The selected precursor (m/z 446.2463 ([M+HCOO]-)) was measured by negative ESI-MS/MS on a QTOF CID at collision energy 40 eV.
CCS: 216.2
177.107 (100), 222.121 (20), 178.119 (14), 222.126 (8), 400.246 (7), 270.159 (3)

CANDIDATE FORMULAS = C23H32FN3O2 (+0.6 ppm), C18H33ClFN7 (+2.7 ppm), C12H32FN9O5 (-7.3 ppm), C13H36N7O5P (-8.6 ppm), C20H33F6N (-9.0 ppm); 48 CHNOPSFCl formulas within 10 ppm
FORMULA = C23H32FN3O2
FRAGMENTS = 177.107 C12H14F-
SMILES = O=C(NCC1(c2cccc(F)c2)CCCCC1)NC1CCN(C(=O)C2CC2)CC1
